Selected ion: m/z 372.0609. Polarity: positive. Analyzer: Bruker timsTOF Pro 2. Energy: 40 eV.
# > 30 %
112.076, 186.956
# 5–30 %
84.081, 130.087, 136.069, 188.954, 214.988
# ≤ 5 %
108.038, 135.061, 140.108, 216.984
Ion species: [M+H]+. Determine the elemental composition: C16H19BrFNO3. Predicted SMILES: CC(Cc1ccc(F)c(Br)c1)C(=O)N1CCC(C(=O)O)CC1. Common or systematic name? 1-[3-(3-bromo-4-fluorophenyl)-2-methylpropanoyl]piperidine-4-carboxylic acid.
